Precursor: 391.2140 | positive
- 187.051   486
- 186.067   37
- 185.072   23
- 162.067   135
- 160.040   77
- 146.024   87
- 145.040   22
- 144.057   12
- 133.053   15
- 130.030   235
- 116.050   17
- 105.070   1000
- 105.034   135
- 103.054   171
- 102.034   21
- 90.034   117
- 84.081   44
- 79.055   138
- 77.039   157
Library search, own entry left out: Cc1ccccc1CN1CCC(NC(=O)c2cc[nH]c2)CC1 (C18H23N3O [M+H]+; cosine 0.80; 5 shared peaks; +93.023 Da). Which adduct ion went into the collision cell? [M+H]+. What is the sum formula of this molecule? C23H26N4O2. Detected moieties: amide, tertiary amine, benzene ring, piperidine. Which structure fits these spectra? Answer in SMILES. Cc1nnc(-c2ccccc2C(=O)NC2CCN(C(C)c3ccccc3)CC2)o1. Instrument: Bruker timsTOF Pro 2. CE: 60 eV. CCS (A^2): 192.5.
